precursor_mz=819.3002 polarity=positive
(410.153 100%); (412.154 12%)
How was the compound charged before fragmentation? [2M+H]+. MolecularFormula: C22H23N3O3S. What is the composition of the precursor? C44H47N6O6S2+. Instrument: Bruker timsTOF Pro 2. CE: 20 eV. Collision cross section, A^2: 270.6.
